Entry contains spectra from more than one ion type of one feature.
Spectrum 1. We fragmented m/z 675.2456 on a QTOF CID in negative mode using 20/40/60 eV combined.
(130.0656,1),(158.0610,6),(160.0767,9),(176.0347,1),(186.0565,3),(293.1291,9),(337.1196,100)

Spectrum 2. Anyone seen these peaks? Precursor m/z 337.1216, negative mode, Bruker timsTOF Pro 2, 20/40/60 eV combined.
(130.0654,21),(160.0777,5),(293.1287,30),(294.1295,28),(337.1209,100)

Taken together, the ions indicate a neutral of 338.1264 from 675.2456 as [2M-H]-; 338.1289 from 337.1216 as [M-H]-.
Formula: C19H18N2O4
Fragments: from the [M-H]- precursor, 293.1287 C18H17N2O2-; 160.0777 C10H10NO-; 130.0654 C9H8N-
Smiles: CN1C(=O)CC(C(=O)NCc2cccc(C(=O)O)c2)c2ccccc21
Name: 3-{[(1-methyl-2-oxo-1,2,3,4-tetrahydroquinolin-4-yl)formamido]methyl}benzoic acid
